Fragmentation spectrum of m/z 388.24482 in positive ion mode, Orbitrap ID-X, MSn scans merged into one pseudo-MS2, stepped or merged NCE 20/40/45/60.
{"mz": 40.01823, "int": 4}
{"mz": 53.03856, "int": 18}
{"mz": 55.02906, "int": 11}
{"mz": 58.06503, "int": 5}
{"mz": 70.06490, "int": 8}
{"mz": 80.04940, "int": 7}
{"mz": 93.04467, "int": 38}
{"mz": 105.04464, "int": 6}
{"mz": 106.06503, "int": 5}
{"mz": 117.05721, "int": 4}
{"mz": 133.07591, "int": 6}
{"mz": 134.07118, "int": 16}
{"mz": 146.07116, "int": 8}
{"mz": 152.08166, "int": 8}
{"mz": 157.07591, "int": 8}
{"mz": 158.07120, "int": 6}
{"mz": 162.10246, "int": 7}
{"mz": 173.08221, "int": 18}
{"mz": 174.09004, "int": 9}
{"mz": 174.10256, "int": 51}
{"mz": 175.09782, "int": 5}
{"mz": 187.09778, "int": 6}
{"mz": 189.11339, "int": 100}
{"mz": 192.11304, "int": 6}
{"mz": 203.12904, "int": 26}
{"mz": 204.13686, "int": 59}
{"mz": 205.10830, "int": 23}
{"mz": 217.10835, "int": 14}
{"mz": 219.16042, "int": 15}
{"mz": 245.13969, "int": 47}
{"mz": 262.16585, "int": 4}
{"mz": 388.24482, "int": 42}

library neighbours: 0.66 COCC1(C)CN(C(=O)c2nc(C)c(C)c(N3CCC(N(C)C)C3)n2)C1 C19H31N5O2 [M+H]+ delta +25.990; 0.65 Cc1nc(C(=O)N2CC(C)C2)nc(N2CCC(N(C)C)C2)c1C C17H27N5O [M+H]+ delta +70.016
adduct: [M+H]+
candidate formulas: C19H29N7O2 (-1.9 ppm), C20H38NO2PS (+3.8 ppm), C13H34ClN7O4 (+3.8 ppm); 21 CHNOPSFCl formulas within 5 ppm
formula: C19H29N7O2
fragments: 245.13969 C13H17N4O+, 204.13686 C11H16N4+, 189.11339 C10H13N4+, 174.10256 C10H12N3+, 93.04467 C5H5N2+
smiles: Cc1c(C)nc(C(=O)N(C)Cc2nc(CC)no2)nc1N1CCC(N(C)C)C1
